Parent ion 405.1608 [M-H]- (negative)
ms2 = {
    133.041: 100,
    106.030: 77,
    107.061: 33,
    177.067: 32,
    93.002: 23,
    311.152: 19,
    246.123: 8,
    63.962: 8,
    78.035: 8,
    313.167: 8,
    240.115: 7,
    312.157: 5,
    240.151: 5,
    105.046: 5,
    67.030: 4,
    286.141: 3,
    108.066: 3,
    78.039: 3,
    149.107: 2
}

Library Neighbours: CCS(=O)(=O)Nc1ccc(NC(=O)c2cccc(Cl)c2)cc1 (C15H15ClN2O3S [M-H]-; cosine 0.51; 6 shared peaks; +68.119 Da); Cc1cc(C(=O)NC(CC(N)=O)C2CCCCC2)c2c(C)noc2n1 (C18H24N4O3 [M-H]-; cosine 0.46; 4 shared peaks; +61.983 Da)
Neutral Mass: 406.1675
Formula: C19H26N4O4S
Fragments: 133.041 C7H5N2O-, 107.061 C6H7N2-, 106.030 C6H4NO-
Smiles: CCS(=O)(=O)Nc1ccc(NC(=O)C2CCOC2c2ccnn2C(C)C)cc1
Name: (2S,3S)-N-(4-ethanesulfonamidophenyl)-2-[1-(propan-2-yl)-1H-pyrazol-5-yl]oxolane-3-carboxamide
Instrument: Bruker timsTOF Pro 2
Collision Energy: 60 eV
Ccs: 199.5
